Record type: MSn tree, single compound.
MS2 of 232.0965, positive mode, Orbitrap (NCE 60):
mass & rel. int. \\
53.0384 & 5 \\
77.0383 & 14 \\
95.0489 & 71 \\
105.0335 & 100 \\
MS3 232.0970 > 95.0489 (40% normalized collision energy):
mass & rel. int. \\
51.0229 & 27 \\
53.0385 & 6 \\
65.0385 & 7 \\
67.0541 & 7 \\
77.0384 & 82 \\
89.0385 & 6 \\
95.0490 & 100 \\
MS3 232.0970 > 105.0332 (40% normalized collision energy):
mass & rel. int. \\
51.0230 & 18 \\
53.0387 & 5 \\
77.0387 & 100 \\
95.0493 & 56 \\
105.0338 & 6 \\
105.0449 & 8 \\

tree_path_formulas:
C13H14NO3+ -(C7H7NO2)-> C6H7O+
C13H14NO3+ -(C6H9NO2)-> C7H5O+
So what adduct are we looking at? [M+H]+. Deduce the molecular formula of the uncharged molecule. C13H13NO3. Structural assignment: O=C(c1ccccc1)N1CC2CC1(C(=O)O)C2.
